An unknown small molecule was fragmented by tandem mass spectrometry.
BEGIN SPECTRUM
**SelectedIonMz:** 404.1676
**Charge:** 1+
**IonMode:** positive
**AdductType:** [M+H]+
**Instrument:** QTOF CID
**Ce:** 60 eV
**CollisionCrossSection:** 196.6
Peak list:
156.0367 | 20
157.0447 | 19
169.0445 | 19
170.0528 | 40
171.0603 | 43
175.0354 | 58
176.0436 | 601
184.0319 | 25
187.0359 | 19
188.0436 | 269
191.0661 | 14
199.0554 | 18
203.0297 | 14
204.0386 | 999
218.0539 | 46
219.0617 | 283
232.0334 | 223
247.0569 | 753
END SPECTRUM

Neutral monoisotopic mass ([M+H]+): 404.1676 - 1.0073 = 403.1603 Da
formula_candidates=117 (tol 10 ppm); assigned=C22H23F2NO4; error=+2.0 ppm; rdbe=11
Consistent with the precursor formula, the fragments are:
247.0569 C14H9F2O2+, loss of C8H15NO2
219.0617 C13H9F2O+, loss of C9H15NO3
204.0386 C12H6F2O+, loss of C10H18NO3
188.0436 C12H6F2+, loss of C10H18NO4
176.0436 C11H6F2+, loss of C11H18NO4
Formula C22H23F2NO4 - structure COC(=O)C(C)CN(C(=O)c1ccc(-c2ccc(OC)cc2F)cc1F)C1CC1.
Spatial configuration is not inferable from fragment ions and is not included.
